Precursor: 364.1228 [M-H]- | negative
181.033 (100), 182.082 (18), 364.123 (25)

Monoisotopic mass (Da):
365.1297
Which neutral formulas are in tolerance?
C16H17F2N5O3 (+0.4 ppm), C18H23NO5S (+1.0 ppm), C11H21ClFN9S (-3.4 ppm), C11H26ClFN3O5P (+5.0 ppm), C11H20FN7O4S (+5.3 ppm); 87 CHNOPSFCl formulas within 10 ppm
Formula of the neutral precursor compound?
C18H23NO5S
Proposed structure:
c1cc2c(cc1S(=O)(=O)CCC(=O)N1CCC(C)(C(=O)O)C1)CCC2
MS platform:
Bruker timsTOF Pro 2
Collision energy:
20 eV
Collision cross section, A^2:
177.8
